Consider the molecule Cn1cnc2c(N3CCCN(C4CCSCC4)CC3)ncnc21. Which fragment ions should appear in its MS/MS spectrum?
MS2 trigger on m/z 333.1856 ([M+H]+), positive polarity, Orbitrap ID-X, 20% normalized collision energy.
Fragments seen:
mz = 91.0538 intensity = 7
mz = 156.0839 intensity = 4
mz = 158.0995 intensity = 17
mz = 178.1086 intensity = 11
mz = 190.1085 intensity = 35
mz = 204.1240 intensity = 3
mz = 218.1399 intensity = 11
mz = 230.0851 intensity = 3
mz = 277.1186 intensity = 29
mz = 333.1854 intensity = 100
